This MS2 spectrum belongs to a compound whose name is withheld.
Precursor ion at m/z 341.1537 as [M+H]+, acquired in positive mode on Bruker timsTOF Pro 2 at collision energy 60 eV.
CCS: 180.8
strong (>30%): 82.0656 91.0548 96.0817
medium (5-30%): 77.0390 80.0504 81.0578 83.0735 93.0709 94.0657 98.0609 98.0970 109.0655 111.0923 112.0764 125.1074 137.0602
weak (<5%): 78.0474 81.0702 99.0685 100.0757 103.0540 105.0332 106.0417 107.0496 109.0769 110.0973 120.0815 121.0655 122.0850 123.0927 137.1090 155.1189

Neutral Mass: 340.1457
Precursor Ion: C16H25N2O4S+
Fragments: 112.0764 C6H10NO+; 96.0817 C6H10N+; 94.0657 C6H8N+; 91.0548 C7H7+; 83.0735 C5H9N+; 82.0656 C5H8N+; 80.0504 C5H6N+; 77.0390 C6H5+
Diagnostic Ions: 77.0390 = phenyl
Formula: C16H24N2O4S
Rdbe: 6
Groups: methoxy; tertiary amine; sulfonamide; benzene ring; piperidine; morpholine
Smiles: COc1ccc(C)cc1S(=O)(=O)N1CCOC2CCN(C)CC21
